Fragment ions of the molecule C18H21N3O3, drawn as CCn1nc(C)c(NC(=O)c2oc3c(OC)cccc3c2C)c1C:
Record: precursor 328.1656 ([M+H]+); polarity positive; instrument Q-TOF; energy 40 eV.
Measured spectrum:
ProductMz	95.0609	123.0924	133.0659	135.0812	138.0669	138.1035	148.0526	163.0759	166.0981	175.0399	189.0557	328.1663
RelativeIntensity	0.10	0.19	0.10	0.09	0.11	0.35	0.18	0.07	0.15	0.49	1.00	0.09
annotation	C5H7N2+	C7H11N2+	C9H9O+	C9H11O+	C6H8N3O+	C7H12N3+	C7H6N3O+	C10H11O2+	C8H12N3O+	C10H7O3+	C11H9O3+	C18H22N3O3+
